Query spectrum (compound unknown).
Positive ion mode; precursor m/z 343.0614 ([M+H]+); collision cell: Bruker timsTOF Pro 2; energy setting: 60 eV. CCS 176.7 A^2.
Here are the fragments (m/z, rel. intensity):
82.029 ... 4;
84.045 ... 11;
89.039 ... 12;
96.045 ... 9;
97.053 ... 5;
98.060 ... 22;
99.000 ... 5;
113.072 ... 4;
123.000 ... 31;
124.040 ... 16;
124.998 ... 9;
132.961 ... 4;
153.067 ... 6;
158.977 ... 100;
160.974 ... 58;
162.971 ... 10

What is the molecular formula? C15H16Cl2N2O3
Substructure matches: amide; alcohol; benzene ring; aryl chloride
Assigned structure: c1c(CN(CCO)C(=O)c2oc(C)nc2C)ccc(Cl)c1Cl
